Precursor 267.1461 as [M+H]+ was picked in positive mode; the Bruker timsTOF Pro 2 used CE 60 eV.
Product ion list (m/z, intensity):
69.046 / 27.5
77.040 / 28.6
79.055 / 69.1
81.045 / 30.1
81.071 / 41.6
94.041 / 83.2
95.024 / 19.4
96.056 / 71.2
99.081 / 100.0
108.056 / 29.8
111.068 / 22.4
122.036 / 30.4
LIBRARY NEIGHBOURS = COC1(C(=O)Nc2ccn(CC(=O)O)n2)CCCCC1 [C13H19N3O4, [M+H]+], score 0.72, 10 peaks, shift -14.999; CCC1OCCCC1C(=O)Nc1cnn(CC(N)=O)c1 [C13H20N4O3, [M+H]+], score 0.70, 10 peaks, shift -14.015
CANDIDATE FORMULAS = C12H18N4O3 (+3.5 ppm), C12H26O2S2 (+5.3 ppm), C12H18F4N2 (-6.7 ppm), C7H19ClN8O (+6.7 ppm), C11H22O7 (+8.5 ppm); 11 CHNOPSFCl formulas within 10 ppm
FORMULA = C12H18N4O3
FRAGMENTS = 99.081 C6H11O+; 96.056 C4H6N3+; 94.041 C4H4N3+; 81.071 C6H9+; 79.055 C6H7+
SMILES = CC1(C(=O)Nc2cnn(CC(N)=O)c2)CCCOC1
NAME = N-[1-(carbamoylmethyl)-1H-pyrazol-4-yl]-3-methyloxane-3-carboxamide
